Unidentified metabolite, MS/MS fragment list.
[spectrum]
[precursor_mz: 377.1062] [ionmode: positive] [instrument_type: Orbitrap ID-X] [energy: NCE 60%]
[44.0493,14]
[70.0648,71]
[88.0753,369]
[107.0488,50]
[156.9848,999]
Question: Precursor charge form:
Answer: [M+H]+
Question: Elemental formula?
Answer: C19H18ClFN2O3
Question: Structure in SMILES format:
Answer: O=C(Nc1ccc(CC(=O)N2CCOCC2)cc1)c1ccc(F)cc1Cl
